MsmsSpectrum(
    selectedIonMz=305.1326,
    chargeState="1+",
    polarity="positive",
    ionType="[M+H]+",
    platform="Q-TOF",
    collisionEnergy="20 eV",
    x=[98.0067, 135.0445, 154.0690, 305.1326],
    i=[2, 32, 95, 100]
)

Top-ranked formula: C16H20N2O2S. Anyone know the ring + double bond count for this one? 8. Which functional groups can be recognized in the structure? amide; alcohol; benzene ring; thiazole. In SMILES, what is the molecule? CC(C)(C)c1nc(CNC(=O)c2cccc(CO)c2)cs1. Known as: N-[(2-tert-butyl-1,3-thiazol-4-yl)methyl]-3-(hydroxymethyl)benzamide.
